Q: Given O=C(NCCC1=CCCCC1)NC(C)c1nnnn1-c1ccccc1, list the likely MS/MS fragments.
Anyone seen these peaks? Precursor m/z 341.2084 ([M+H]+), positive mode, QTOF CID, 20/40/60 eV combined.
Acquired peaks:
strong | 119.061 [C7H7N2+],147.067 [C7H7N4+],190.110 [C9H12N5+]
medium | 92.050 [C6H6N+],104.050 [C7H6N+],145.077,216.088 [C10H10N5O+],233.115 [C10H13N6O+],341.209 [C18H25N6O+]
weak | 77.039 [C6H5+],109.102 [C8H13+]
